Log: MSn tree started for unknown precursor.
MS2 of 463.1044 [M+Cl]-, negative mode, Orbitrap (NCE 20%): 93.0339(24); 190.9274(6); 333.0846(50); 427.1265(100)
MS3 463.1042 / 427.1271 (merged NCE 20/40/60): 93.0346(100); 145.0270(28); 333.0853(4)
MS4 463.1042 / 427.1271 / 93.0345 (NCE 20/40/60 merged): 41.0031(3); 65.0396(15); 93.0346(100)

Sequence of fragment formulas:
C23H19ClF3N2O3-, minus ClH gives C23H18F3N2O3-, minus C17H13F3N2O2 gives C6H5O-
Question: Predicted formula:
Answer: C23H19F3N2O3
Question: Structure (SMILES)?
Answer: O=C(NCCOc1ccccc1)c1ccccc1NC(=O)c1ccccc1C(F)(F)F
